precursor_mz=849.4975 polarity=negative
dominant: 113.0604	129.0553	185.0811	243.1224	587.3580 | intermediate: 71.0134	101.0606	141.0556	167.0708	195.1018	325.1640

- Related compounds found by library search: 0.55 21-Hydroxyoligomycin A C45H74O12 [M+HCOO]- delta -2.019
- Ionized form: [M+HCOO]-
- Neutral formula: C45H72O12
- Elemental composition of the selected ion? C46H73O14-
- Give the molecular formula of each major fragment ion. 587.3580 C34H51O8-; 185.0811 C9H13O4-; 129.0553 C6H9O3-; 113.0604 C6H9O2-; 71.0134 C3H3O2-
- What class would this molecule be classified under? Phenylpropanoids and polyketides / Macrolides and analogues
- Which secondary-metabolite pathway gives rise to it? Polyketides / Macrolides
- List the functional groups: lactone, ketone, alcohol
- Library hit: Oligomycin B
- Structure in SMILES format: CCC1C=CC=CCC(C)C(O)C(C)(O)C(=O)C(C)C(O)C(C)C(=O)C(C)C(O)C(C)C=CC(=O)OC2C(C)C(CC1)OC1(OC(CC(C)O)C(C)CC1=O)C2C
- Instrument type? Orbitrap ID-X
- CE: NCE 15%
